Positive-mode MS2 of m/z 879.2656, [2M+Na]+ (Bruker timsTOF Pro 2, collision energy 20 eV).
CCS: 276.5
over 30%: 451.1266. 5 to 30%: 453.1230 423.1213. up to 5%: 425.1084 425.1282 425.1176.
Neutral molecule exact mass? 428.1364. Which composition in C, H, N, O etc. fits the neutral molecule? C20H21ClN6O3.
